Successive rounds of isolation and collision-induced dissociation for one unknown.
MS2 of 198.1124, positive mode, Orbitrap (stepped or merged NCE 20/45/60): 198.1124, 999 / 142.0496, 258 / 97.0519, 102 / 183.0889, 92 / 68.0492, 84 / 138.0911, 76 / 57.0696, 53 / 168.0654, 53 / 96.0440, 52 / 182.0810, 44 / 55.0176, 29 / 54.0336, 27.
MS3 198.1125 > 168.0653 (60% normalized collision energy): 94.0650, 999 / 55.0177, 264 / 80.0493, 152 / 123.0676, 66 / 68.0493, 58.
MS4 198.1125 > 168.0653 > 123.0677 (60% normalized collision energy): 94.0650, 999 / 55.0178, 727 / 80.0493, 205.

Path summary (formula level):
C10H16NO3+ -(C2H6)-> C8H10NO3+ -(CHO2)-> C7H9NO+
Adduct: [M+H]+
Formula: C10H15NO3
Name: 2-(2-tert-butyl-4-methyl-1,3-oxazol-5-yl)acetic acid
Smiles: C(C(=O)O)c1oc(C(C)(C)C)nc1C
